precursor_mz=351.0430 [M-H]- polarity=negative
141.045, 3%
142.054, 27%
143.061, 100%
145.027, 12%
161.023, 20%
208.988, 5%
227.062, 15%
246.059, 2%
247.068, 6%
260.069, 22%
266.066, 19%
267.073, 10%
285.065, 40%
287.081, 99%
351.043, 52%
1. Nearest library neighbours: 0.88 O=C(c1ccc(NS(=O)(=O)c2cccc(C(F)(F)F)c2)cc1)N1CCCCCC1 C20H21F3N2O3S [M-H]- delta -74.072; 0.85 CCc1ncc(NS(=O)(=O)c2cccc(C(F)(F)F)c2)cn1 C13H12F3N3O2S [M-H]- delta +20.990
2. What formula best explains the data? C16H11F3N2O2S
3. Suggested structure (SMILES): O=S(=O)(Nc1ccc2ncccc2c1)c1cccc(C(F)(F)F)c1
4. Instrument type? Bruker timsTOF Pro 2
5. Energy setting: 40 eV
6. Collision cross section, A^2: 173.4
